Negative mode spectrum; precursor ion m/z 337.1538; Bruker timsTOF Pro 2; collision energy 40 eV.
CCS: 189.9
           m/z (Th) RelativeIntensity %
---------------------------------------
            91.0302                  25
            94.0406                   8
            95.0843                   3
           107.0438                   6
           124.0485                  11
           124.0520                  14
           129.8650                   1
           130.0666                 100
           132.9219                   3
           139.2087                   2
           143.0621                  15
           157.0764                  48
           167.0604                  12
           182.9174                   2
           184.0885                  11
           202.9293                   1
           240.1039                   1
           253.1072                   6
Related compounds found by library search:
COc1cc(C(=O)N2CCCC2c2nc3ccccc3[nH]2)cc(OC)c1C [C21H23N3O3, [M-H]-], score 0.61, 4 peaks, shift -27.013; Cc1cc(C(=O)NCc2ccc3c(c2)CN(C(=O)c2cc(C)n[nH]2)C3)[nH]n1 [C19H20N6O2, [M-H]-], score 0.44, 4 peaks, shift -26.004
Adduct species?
[M-H]-
Neutral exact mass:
338.1604
Chemical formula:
C16H18N8O
What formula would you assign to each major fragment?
167.0604 C11H7N2-; 157.0764 C10H9N2-; 143.0621 C9H7N2-; 124.0485 C3H4N6-; 91.0302 C5H3N2-
Translate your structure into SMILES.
CC(NC(=O)N1Cc2cnn(-c3ccccc3)c2C1)c1nnnn1C
